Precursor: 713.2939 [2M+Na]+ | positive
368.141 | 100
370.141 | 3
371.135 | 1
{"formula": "C18H23N3O2S", "precursor_ion": "C36H46N6NaO4S2+", "rdbe": "9", "instrument": "Bruker timsTOF Pro 2", "collision_energy": "20 eV", "ccs": "259.1"}
